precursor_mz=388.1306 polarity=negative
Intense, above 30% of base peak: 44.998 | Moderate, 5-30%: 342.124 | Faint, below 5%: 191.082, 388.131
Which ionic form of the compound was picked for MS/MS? [M+HCOO]-. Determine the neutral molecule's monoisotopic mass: 343.1332. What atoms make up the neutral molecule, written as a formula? C18H18FN3O3. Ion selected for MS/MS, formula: C19H19FN3O5-. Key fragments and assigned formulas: 342.124 C18H17FN3O3-, 191.082 C10H11N2O2-. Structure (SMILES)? Cc1noc(C)c1-c1ccc(CNC(=O)NCc2ccc(F)cc2)o1. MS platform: Orbitrap ID-X. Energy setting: NCE 15%.
